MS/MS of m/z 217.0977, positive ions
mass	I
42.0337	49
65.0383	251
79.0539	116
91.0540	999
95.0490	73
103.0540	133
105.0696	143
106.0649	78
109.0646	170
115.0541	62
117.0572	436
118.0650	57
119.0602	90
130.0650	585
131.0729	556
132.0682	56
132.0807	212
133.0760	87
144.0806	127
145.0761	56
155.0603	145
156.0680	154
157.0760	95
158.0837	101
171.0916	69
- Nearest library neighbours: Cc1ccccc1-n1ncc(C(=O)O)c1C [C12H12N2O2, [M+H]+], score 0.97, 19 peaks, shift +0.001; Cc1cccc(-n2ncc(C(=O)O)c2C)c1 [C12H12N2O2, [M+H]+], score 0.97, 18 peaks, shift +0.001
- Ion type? [M+H]+
- Which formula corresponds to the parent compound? C12H12N2O2
- Which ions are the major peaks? 171.0916 C11H11N2+; 158.0837 C10H10N2+; 157.0760 C10H9N2+; 156.0680 C10H8N2+; 155.0603 C10H7N2+; 145.0761 C9H9N2+; 91.0540 C7H7+; 79.0539 C6H7+
- Present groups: carboxylic acid; benzene ring; pyrazole
- Give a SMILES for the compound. n1cc(C(=O)O)c(C)n1-c1ccc(C)cc1
- Instrument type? Orbitrap ID-X
- Which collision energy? NCE 60
